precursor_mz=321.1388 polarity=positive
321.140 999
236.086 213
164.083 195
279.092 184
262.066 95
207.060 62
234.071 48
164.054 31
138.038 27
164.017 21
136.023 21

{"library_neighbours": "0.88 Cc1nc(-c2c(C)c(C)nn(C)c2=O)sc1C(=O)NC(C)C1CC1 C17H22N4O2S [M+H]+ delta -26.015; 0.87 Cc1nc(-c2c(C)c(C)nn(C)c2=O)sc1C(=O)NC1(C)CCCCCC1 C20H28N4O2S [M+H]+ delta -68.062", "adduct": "[M+H]+", "neutral_mass": "320.1307", "candidate_formulas": "C9H19F3N4O5 (+2.4 ppm), C15H20N4O2S (+2.6 ppm), C11H20N4O7 (-5.2 ppm), C10H21ClN8S (+5.3 ppm), C17H18F2N2O2 (-6.6 ppm); 48 CHNOPSFCl formulas within 10 ppm", "formula": "C15H20N4O2S", "smiles": "Cc1nc(-c2c(C)c(C)nn(C)c2=O)sc1C(=O)NC(C)C", "name": "4-methyl-N-(propan-2-yl)-2-(2,5,6-trimethyl-3-oxo-2,3-dihydropyridazin-4-yl)-1,3-thiazole-5-carboxamide", "instrument": "Bruker timsTOF Pro 2", "collision_energy": "20/40/60 eV combined", "ccs": "177.2"}
